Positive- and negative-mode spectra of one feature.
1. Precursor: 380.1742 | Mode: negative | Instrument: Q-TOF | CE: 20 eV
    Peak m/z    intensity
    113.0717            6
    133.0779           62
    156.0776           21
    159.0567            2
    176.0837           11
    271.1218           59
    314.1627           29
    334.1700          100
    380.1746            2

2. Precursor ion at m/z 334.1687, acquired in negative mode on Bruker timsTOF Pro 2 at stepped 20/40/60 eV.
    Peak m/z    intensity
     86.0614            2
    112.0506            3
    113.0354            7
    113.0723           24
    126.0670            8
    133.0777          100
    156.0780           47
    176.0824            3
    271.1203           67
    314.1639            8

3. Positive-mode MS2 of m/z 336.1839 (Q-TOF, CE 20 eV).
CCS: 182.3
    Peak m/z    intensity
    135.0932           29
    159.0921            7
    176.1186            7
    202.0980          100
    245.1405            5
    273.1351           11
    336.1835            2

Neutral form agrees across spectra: 335.1760 from 380.1742 as [M+HCOO]-; 335.1760 from 334.1687 as [M-H]-; 335.1766 from 336.1839 as [M+H]+.
{"formula": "C16H22FN5O2", "fragments": "from the [M+HCOO]- precursor, 334.1700 C16H21FN5O2-, 314.1627 C16H20N5O2-, 176.0837 C6H11FN3O2-, 156.0776 C6H10N3O2-, 133.0779 C5H10FN2O-", "smiles": "CC(NC(=O)NCCc1nn(C)c2ccccc12)C(=O)NCCF", "name": "N-(2-fluoroethyl)-2-({[2-(1-methyl-1H-indazol-3-yl)ethyl]carbamoyl}amino)propanamide"}
